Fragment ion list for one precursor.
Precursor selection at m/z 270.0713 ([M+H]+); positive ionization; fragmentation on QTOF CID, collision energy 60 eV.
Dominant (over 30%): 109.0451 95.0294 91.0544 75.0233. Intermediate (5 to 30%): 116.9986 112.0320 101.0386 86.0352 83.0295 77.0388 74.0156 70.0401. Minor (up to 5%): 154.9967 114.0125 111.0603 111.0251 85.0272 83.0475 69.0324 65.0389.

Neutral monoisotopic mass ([M+H]+): 270.0713 - 1.0073 = 269.0640 Da
27 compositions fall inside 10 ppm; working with C11H12FN3O2S (+2.2 ppm; RDBE 7).
Annotated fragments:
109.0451 C7H6F+, loss of C4H7N3O2S; fluorobenzyl
101.0386 C8H5+, loss of C3H8FN3O2S
95.0294 C6H4F+, loss of C5H9N3O2S
91.0544 C7H7+, loss of C4H6FN3O2S
83.0295 C5H4F+, loss of C6H9N3O2S
77.0388 C6H5+, loss of C5H8FN3O2S; phenyl
75.0233 C6H3+, loss of C5H10FN3O2S
70.0401 C2H4N3+, loss of C9H9FO2S
65.0389 C5H5+, loss of C6H8FN3O2S
Compound: n1cn(CCOc2ccc(F)cc2)c(S(C)=O)n1; Formula: C11H12FN3O2S
